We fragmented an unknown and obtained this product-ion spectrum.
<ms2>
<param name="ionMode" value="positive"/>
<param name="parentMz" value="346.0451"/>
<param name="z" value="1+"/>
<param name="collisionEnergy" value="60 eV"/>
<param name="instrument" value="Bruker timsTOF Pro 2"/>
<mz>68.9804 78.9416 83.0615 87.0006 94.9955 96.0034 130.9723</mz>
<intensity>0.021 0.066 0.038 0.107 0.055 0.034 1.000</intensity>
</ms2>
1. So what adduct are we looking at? [M+H]+
2. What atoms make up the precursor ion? C13H17ClN3O2S2+
3. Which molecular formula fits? C13H16ClN3O2S2
4. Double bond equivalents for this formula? 7
5. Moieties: tertiary amine; thiophene; pyrazole; aryl chloride
6. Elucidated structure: Cn1cc(C2CS(=O)(=O)CCN2Cc2ccc(Cl)s2)cn1
7. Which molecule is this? 4-[(5-chlorothiophen-2-yl)methyl]-3-(1-methyl-1H-pyrazol-4-yl)-1lambda6-thiomorpholine-1,1-dione
